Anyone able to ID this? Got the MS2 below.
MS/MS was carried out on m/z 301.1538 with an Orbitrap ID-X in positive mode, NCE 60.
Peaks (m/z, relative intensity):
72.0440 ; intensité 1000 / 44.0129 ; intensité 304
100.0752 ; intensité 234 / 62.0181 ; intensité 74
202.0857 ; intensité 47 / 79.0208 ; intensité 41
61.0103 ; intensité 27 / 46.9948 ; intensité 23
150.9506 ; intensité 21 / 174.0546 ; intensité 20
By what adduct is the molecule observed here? [M+H]+. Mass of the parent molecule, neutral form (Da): 300.1474. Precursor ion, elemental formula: C17H21N2O3+. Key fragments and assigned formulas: 202.0857 C12H12NO2+; 100.0752 C5H10NO+; 72.0440 C3H6NO+. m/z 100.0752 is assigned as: C5H10NO+. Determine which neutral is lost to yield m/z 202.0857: C5H9NO. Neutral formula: C17H20N2O3. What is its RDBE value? 9. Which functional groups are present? carbamate, benzene ring, pyridine. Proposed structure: CCN(CC)C(=O)Oc1cc(=O)n2c3c(cccc13)CCC2. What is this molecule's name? 5-oxo-2,3-dihydro-1H,5H-pyrido[3,2,1-ij]quinolin-7-yl diethylcarbamate.
